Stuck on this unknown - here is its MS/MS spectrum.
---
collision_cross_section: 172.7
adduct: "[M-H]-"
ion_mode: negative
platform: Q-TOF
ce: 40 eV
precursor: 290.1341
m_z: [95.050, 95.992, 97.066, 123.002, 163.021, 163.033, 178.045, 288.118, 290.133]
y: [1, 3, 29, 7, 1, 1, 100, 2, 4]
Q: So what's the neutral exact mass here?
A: 291.1405
Q: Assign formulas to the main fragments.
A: 178.045 C8H8N3S-, 97.066 C6H9O-
Q: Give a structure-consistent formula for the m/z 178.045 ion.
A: C8H8N3S-
Q: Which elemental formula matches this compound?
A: C15H21N3OS
Q: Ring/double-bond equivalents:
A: 7
Q: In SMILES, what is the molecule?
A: CCc1nc(NCC2(CO)CCCC2)c2ccsc2n1
